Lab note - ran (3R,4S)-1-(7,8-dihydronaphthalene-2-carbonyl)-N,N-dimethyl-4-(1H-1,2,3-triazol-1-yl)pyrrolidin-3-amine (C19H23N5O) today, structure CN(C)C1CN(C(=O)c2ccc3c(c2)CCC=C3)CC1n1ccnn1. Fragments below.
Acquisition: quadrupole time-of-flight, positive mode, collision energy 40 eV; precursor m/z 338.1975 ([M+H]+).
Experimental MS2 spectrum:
strong (>30%): 157.0657 [C11H9O+]
medium (5-30%): 127.0555 [C10H7+] 128.0627 [C10H8+] 129.0708 [C10H9+]
weak (<5%): 109.0769 [C6H9N2+]
Ion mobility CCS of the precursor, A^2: 186.2
